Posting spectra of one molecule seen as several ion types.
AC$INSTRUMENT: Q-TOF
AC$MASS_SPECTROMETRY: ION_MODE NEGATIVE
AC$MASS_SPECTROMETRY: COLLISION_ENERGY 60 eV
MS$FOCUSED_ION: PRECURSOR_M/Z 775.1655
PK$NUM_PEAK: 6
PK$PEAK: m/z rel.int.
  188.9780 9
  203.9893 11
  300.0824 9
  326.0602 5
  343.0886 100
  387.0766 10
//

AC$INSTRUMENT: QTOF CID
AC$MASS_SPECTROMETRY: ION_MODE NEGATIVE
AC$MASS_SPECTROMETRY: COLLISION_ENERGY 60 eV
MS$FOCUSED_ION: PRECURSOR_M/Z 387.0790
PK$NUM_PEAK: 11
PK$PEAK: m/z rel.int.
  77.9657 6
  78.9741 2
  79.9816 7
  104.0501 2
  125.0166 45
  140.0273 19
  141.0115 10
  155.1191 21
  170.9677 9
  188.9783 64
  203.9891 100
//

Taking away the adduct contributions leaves 388.0864 from 775.1655 as [2M-H]-; 388.0863 from 387.0790 as [M-H]-.
Q: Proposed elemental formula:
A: C16H21ClN2O5S
Q: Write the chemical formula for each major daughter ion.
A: from the [2M-H]- precursor, 343.0886 C15H20ClN2O3S-; 203.9893 C7H7ClNO2S-; 188.9780 C7H6ClO2S-
Q: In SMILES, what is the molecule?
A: Cc1c(C(=O)O)cc(Cl)cc1S(=O)(=O)N1CCCC(CC(N)=O)CC1
